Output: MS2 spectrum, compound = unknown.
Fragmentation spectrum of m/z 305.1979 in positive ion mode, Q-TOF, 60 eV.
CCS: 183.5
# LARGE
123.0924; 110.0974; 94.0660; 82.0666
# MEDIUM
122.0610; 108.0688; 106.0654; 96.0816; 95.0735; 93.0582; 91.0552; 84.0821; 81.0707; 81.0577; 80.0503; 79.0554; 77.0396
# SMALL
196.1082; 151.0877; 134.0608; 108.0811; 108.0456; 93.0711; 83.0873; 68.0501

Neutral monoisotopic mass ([M+H]+): 305.1979 - 1.0073 = 304.1906 Da
10 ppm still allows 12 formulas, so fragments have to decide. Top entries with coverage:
C9H24N10S 0.0 ppm, 95%
C16H24N4O2 +2.3 ppm, 100%
C11H25ClN8 +5.1 ppm, 91%
C9H21FN10O +7.4 ppm, 99%
C11H22F2N8 -9.6 ppm, 96%
Parsimony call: C16H24N4O2 (+2.3 ppm, RDBE 7) beats C9H21FN10O, which covers the fragments equally but needs more heteroatom kinds.
Product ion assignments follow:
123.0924 C7H11N2+, loss of C9H14N2O2
110.0974 C7H12N+, loss of C9H13N3O2
95.0735 C6H9N+, loss of C10H16N3O2
94.0660 C6H8N+, loss of C10H17N3O2
82.0666 C5H8N+, loss of C11H17N3O2
Which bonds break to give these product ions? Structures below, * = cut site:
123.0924 *NC1CCNC12CCC2
110.0974 *C1CCNC12CCC2
95.0735 *CCNC1(*)CCC1
94.0660 *CCNC1(*)CCC1
The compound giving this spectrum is N-{5-azaspiro[3.4]octan-8-yl}-2-(piperidin-4-yl)-1,3-oxazole-5-carboxamide, C16H24N4O2, SMILES O=C(NC1CCNC12CCC2)c1cnc(C2CCNCC2)o1.
